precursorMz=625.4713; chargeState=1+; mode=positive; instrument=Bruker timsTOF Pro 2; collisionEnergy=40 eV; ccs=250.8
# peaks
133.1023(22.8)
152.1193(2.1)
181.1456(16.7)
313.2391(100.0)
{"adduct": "[2M+H]+", "neutral_mass": "312.2314", "precursor_ion": "C38H57N8+", "fragments": "313.2391 C19H29N4+, 181.1456 C9H17N4+, 133.1023 C10H13+", "formula": "C19H28N4", "rdbe": "8", "groups": "secondary amine, benzene ring", "smiles": "Cc1cc(C)c(CNCCc2nnc3n2CCCCC3)c(C)c1", "name": "(2-{5H,6H,7H,8H,9H-[1,2,4]triazolo[4,3-a]azepin-3-yl}ethyl)[(2,4,6-trimethylphenyl)methyl]amine"}
